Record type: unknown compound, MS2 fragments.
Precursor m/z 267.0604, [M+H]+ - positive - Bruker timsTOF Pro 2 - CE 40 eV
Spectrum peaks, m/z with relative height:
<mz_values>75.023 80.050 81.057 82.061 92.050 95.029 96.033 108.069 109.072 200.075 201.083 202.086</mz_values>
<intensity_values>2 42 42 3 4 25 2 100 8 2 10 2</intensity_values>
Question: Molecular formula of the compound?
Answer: C12H11FN2O2S
Question: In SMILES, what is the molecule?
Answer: Cc1ccc(NS(=O)(=O)c2ccc(F)cc2)cn1
